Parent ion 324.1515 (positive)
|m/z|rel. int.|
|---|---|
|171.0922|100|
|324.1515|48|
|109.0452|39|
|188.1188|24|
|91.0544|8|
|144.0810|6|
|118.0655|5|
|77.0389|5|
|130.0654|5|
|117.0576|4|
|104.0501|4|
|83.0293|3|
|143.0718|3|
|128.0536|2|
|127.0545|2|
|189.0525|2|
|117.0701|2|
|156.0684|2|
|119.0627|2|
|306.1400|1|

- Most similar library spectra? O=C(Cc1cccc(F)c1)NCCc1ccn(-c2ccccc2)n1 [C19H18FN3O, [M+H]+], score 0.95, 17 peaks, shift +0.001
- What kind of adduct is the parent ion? [M+H]+
- Which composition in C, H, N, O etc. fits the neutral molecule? C19H18FN3O
- Give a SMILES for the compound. O=C(Cc1ccccc1F)NCCc1ccn(-c2ccccc2)n1
- Instrument: Bruker timsTOF Pro 2
- Collision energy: stepped 20/40/60 eV
- CCS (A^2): 173.8
